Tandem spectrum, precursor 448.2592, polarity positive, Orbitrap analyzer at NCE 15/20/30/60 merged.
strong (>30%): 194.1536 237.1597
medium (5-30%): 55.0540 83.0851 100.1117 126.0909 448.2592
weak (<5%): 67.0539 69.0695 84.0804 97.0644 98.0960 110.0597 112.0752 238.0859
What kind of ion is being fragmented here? [M+H]+. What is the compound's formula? C27H33N3O3. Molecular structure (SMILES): CC1CCN(C(=O)C2CCN(C(=O)Nc3cccc(-c4ccc5c(c4)CCO5)c3)CC2)CC1.
